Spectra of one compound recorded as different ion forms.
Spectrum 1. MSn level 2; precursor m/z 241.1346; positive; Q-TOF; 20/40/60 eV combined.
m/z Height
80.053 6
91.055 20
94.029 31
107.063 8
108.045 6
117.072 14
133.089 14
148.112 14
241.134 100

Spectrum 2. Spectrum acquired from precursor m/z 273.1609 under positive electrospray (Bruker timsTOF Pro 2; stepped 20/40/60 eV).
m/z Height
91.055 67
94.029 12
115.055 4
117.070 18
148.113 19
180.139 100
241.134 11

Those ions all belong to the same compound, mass 272.1535 from 241.1346 as [M+H-CH3OH]+, 272.1536 from 273.1609 as [M+H]+.
formula: C16H20N2O2
fragments: from the [M+H]+ precursor, 180.139 C11H18NO+, 148.113 C10H14N+, 117.070 C9H9+, 94.029 C5H4NO+, 91.055 C7H7+
smiles: C(=O)(c1ccc[nH]1)N(C)C(COC)Cc1ccccc1
